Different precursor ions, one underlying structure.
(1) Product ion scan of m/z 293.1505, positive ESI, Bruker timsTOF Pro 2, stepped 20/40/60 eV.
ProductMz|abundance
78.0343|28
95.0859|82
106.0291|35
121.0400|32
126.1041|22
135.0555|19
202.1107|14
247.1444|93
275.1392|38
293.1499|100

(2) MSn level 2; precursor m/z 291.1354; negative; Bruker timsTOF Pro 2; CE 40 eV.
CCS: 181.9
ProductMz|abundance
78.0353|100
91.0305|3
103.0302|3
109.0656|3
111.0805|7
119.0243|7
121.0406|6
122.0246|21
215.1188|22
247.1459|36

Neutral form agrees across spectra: 292.1432 from 293.1505 as [M+H]+; 292.1427 from 291.1354 as [M-H]-.
Question: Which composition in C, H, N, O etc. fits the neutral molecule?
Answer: C15H20N2O4
Question: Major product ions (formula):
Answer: from the [M-H]- precursor, 247.1459 C14H19N2O2-, 215.1188 C13H15N2O-, 122.0246 C6H4NO2-, 111.0805 C7H11O-, 78.0353 C5H4N-
Question: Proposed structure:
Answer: COCC1(NC(=O)c2ccnc(C(=O)O)c2)CCCCC1
